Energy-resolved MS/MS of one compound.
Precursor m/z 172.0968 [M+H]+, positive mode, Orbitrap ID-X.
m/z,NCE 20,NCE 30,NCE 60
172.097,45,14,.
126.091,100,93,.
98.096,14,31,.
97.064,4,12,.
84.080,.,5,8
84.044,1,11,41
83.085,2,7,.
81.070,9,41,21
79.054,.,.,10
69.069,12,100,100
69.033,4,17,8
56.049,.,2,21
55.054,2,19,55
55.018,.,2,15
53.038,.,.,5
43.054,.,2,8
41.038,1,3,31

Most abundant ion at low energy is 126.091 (C7H12NO+); at high energy it is 69.069 (C5H9+).
Give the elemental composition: C8H13NO3. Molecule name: 5-oxo-3-(propan-2-yl)pyrrolidine-3-carboxylic acid. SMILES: CC(C)C1(C(=O)O)CNC(=O)C1.
